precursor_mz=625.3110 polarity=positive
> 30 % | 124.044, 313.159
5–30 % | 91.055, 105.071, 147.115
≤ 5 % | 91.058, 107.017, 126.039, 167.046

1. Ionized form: [2M+H]+
2. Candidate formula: C15H24N2O3S
3. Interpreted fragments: 124.044 C3H10NO2S+, 105.071 C8H9+, 91.055 C7H7+
4. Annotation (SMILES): CC(C)CC(NC(=O)NCCS(C)(=O)=O)c1ccccc1
5. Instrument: Bruker timsTOF Pro 2
6. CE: stepped 20/40/60 eV
7. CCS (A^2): 247.5
